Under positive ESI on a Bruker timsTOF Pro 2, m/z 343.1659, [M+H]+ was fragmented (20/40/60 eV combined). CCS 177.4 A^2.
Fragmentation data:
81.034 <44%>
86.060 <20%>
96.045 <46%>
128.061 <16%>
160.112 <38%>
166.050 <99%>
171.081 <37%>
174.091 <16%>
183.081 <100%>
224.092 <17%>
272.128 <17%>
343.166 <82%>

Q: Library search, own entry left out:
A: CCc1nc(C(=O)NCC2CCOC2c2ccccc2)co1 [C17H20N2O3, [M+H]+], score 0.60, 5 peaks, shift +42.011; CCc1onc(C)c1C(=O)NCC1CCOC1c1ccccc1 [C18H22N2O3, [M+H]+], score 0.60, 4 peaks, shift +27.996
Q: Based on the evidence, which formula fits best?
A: C19H22N2O4
Q: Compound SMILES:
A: CC(=O)NCc1ccc(C(=O)N2CC(c3ccccc3)OCC2C)o1
